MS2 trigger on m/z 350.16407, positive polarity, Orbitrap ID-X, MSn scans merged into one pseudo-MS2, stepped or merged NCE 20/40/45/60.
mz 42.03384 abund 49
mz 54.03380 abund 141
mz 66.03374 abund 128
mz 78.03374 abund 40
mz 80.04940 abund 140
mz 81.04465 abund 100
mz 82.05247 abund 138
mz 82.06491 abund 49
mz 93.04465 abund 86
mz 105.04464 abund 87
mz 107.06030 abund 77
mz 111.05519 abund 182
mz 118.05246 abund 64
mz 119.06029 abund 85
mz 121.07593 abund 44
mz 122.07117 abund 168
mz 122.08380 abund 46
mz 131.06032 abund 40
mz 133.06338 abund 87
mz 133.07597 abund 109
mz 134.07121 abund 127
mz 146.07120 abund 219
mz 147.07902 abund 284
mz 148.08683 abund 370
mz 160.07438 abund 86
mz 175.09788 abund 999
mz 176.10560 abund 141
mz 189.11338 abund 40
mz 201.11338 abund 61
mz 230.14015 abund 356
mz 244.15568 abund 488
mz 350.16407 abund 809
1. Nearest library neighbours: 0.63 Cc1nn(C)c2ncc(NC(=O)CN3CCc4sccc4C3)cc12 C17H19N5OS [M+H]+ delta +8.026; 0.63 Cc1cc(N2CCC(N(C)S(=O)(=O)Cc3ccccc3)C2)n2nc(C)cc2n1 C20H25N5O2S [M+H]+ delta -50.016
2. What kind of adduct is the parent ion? [M+H]+
3. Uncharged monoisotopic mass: 349.1572
4. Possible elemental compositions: C16H23N5O2S (-1.3 ppm), C8H25ClFN9OS (-2.1 ppm), C17H24N3O3P (+3.6 ppm); 25 CHNOPSFCl formulas within 5 ppm
5. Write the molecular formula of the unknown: C16H23N5O2S
6. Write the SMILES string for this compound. Cc1cc(N2CCC(N(C)S(=O)(=O)C3CC3)C2)n2nc(C)cc2n1
